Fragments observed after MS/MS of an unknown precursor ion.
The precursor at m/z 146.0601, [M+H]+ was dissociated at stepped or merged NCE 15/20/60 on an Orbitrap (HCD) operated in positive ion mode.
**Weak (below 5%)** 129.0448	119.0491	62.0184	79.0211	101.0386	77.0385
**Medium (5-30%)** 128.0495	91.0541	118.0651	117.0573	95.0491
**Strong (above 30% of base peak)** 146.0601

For [M+H]+ the neutral molecule weighs 146.0601 - 1.0073 = 145.0528.
The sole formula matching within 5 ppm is C9H7NO, at +0.4 ppm with RDBE 7.
Assigned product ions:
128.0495 C9H6N+, loss of water (H2O)
118.0651 C8H8N+, loss of carbon monoxide (CO)
117.0573 C8H7N+, loss of CHO
Likely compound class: 8-hydroxyquinolines
Thus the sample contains 8-HYDROXYQUINOLINE (C9H7NO), drawn as Oc1cccc2cccnc12.
